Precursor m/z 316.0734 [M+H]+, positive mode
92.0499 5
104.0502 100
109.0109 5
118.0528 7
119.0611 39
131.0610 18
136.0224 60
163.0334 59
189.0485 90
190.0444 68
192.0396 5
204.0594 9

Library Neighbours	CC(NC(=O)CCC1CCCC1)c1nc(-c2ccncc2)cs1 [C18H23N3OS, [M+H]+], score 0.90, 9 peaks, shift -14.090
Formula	C13H12F3N3OS
Precursor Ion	C13H13F3N3OS+
Fragments	204.0594 C10H10N3S+; 189.0485 C10H9N2S+
Smiles	CC(NC(=O)CC(F)(F)F)c1nc(-c2ccncc2)cs1
Instrument	Bruker timsTOF Pro 2
Collision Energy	60 eV
Ccs	171.0
